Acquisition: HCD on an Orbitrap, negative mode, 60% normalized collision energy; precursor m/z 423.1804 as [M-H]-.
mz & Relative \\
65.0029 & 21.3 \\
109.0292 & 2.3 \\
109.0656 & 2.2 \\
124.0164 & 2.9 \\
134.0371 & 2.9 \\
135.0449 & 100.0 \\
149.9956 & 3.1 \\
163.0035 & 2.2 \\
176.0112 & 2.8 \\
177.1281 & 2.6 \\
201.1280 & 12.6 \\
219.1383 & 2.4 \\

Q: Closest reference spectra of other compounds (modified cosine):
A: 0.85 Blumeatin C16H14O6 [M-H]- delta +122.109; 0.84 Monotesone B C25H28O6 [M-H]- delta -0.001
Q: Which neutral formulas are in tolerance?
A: C25H28O6 (-2.2 ppm), C21H24F4N4O (-2.2 ppm), C11H28ClF3N10S (+4.0 ppm), C19H26F2N6OS (+4.7 ppm), C18H34ClFN4S2 (-4.9 ppm); 74 CHNOPSFCl formulas within 5 ppm
Q: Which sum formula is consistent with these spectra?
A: C25H28O6
Q: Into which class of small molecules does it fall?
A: Flavonoids / Flavans
Q: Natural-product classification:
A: Shikimates and Phenylpropanoids; Flavonoids
Q: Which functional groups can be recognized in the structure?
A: ketone; phenol; benzene ring; prenyl
Q: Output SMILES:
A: CC(C)=CCCC(C)=CCc1c(O)cc2c(c1O)C(=O)CC(c1ccc(O)c(O)c1)O2
Q: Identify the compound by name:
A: Nymphaeol a
Q: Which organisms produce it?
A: Paulownia tomentosa, Schizolaena hystrix, Macaranga alnifolia and others
